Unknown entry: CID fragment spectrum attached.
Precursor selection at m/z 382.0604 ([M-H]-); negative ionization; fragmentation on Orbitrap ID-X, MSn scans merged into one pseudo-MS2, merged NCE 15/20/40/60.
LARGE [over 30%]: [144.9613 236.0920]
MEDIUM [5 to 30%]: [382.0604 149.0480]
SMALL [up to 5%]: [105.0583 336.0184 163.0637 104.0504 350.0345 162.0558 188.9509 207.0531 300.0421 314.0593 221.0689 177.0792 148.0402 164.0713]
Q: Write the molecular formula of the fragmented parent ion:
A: C18H18Cl2NO4-
Q: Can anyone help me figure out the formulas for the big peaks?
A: 236.0920 C12H14NO4-; 149.0480 C8H7NO2-; 144.9613 C6H3Cl2-
Q: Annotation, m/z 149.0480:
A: C8H7NO2-
Q: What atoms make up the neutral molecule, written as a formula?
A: C18H19Cl2NO4
Q: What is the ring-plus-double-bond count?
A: 9
Q: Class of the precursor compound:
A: Organoheterocyclic compounds > Pyridines and derivatives > Hydropyridines
Q: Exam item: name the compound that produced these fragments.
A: felodipine
Q: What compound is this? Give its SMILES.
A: CCOC(=O)C1=C(C)NC(C)=C(C(=O)OC)C1c1cccc(Cl)c1Cl
